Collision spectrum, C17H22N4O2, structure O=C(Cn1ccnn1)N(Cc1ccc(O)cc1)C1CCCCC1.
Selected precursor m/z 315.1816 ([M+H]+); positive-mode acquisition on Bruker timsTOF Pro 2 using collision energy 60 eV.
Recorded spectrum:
(107.0497, 1.00) = C7H7O+
(77.0394, 0.23) = C6H5+
(98.0970, 0.09) = C6H12N+
(79.0548, 0.05) = C6H7+
(81.0706, 0.04) = C6H9+
(83.0862, 0.04) = C6H11+
CCS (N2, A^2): 183.1
